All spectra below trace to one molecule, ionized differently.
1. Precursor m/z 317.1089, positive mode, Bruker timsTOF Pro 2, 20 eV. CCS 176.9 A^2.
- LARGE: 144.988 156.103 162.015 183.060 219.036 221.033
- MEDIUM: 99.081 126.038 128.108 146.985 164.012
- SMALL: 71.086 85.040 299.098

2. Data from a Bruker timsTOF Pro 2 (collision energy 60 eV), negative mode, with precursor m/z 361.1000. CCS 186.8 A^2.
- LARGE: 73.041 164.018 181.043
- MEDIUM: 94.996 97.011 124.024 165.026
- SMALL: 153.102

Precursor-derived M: 316.1016 from 317.1089 as [M+H]+; 316.1018 from 361.1000 as [M+HCOO]-.
- What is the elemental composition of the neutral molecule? C14H21ClN2O2S
- Peak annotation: from the [M+H]+ precursor, 219.036 C8H12ClN2OS+; 162.015 C6H9ClNS+; 156.103 C8H14NO2+; 144.988 C6H6ClS+; 99.081 C6H11O+
- Which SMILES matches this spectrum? CC(C)(C)CC(=O)NCC(=O)NCCc1ccc(Cl)s1
